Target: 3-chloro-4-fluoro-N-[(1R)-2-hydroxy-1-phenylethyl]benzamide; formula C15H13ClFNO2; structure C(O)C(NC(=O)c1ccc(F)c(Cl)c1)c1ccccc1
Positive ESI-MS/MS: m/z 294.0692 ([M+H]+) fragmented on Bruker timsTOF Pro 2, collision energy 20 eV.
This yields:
#m/e,Intensity,annotation
79.0554,4,
103.0550,23,
121.0654,62,
156.9856,42,C7H3ClFO+
174.0124,100,C7H6ClFNO+
276.0587,5,C15H12ClFNO+
CCS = 166.2
